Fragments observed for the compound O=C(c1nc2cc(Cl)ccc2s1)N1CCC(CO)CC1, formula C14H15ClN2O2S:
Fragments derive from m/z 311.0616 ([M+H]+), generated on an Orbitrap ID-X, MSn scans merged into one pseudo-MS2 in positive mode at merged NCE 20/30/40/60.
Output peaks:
#m/e,rel. int.
69.0697,112
79.0540,107
81.0697,182
98.0963,999
132.9980,528
142.0861,259
167.9670,258
185.9775,167
213.9725,811
224.9884,239
293.0511,137
311.0616,615
